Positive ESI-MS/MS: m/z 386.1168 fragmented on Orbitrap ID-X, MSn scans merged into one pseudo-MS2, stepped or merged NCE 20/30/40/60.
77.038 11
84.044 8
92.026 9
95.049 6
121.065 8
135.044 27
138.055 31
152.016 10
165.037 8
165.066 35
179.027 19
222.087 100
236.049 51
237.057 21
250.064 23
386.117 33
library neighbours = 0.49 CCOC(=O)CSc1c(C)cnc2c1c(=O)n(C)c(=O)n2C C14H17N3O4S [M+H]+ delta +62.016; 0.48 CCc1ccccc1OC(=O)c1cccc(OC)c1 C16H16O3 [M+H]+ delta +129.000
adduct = [M+H]+
neutral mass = 385.1096
formula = C19H19N3O4S
smiles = COc1ccc(C(=O)CSc2c(C)cnc3c2c(=O)n(C)c(=O)n3C)cc1
